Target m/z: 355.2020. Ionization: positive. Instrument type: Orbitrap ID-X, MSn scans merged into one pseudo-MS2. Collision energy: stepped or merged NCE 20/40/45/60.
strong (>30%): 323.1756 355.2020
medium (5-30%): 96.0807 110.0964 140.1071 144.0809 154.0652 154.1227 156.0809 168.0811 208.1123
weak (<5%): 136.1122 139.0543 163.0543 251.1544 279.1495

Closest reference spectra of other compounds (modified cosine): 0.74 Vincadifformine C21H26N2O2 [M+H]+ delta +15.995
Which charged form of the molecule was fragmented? [M+H]+
Calc. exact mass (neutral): 354.1943
Candidate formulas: C13H28ClFN6O2 (+0.3 ppm), C21H26N2O3 (+1.1 ppm), C11H27FN8O2S (-4.1 ppm); 21 CHNOPSFCl formulas within 5 ppm
State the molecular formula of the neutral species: C21H26N2O3
Determine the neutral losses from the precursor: CH4O (methanol) to 323.1756
Which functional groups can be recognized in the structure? ester, alcohol, methoxy, tertiary amine, aniline nitrogen, benzene ring, piperidine
Give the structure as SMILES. COC(=O)C1=C2Nc3ccccc3C23CCN2CCCC(C(C)O)(C1)C23
Known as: Minovincinine
